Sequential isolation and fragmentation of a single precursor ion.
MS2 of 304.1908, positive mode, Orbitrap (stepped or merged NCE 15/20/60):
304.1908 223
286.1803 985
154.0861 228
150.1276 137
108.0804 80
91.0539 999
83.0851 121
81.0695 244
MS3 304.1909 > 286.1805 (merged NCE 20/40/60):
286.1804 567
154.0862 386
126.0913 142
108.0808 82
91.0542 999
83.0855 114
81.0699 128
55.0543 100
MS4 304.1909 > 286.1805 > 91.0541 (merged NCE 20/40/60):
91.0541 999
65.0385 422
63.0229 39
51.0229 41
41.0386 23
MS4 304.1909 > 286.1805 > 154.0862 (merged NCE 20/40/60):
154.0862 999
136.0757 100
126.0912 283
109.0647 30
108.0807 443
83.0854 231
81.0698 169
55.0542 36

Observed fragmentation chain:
C18H26NO3+ -(H2O)-> C18H24NO2+ -(C11H17NO2)-> C7H7+
C18H26NO3+ -(H2O)-> C18H24NO2+ -(C10H12)-> C8H12NO2+
{"adduct": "[M+H]+", "formula": "C18H25NO3", "smiles": "CC(CCc1ccccc1)NC(=O)C1CCCCC1C(=O)O"}
